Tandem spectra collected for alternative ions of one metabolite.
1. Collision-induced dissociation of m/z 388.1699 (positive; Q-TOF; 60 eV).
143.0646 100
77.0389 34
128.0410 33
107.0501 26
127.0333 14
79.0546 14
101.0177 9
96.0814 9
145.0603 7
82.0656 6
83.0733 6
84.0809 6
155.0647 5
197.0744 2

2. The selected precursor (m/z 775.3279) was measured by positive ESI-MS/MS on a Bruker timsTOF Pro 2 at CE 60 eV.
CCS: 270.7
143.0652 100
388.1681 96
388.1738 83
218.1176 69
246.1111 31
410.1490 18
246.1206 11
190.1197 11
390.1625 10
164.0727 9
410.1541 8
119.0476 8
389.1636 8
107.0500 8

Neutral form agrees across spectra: 387.1626 from 388.1699 as [M+H]+, 387.1603 from 775.3279 as [2M+H]+.
What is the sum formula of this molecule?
C20H25N3O3S
Which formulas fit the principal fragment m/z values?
from the [2M+H]+ precursor, 218.1176 C13H16NO2+, 143.0652 C6H11N2S+, 119.0476 C8H7O+, 107.0500 C7H7O+
Assigned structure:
CC(C)c1csc(NC(=O)C2CCN(C(=O)COc3ccccc3)CC2)n1
Can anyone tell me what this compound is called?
1-(2-phenoxyacetyl)-N-[4-(propan-2-yl)-1,3-thiazol-2-yl]piperidine-4-carboxamide
